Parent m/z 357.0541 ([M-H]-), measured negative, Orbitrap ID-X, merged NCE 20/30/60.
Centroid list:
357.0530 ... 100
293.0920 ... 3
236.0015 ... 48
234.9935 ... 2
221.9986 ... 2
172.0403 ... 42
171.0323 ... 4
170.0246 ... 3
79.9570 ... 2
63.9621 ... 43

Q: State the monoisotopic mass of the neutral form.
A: 358.0623
Q: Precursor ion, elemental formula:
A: C17H13N2O5S-
Q: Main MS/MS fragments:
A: 236.0015 C10H6NO4S-, 63.9621 O2S-
Q: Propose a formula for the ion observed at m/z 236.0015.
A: C10H6NO4S-
Q: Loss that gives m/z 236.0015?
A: C7H7NO
Q: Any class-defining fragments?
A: 79.9570 = SO3 radical anion
Q: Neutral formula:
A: C17H14N2O5S
Q: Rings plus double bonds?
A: 12
Q: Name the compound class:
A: Naphthalene sulfonic acids and derivatives
Q: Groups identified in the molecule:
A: phenol, sulfonic acid, benzene ring
Q: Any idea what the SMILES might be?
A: N(=Nc1cc(C)ccc1O)c1c(O)cc(S(=O)(=O)O)c2ccccc12
Q: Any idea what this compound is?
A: Calmagite
